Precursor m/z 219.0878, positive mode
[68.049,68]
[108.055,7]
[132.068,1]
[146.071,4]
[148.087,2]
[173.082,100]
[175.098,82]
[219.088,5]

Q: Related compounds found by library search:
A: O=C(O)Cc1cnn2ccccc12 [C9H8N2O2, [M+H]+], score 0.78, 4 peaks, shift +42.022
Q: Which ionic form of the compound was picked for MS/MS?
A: [M+H]+
Q: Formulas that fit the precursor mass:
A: C10H10N4O2 (+0.7 ppm), C5H13F3N4S (-3.6 ppm), C5H11ClN8 (+4.6 ppm); 6 CHNOPSFCl formulas within 5 ppm
Q: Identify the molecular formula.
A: C10H10N4O2
Q: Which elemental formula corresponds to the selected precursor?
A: C10H11N4O2+
Q: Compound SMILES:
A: Cc1cnc(-c2ccn(C)n2)nc1C(=O)O
Q: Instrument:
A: Orbitrap ID-X
Q: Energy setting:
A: 30% (normalized)
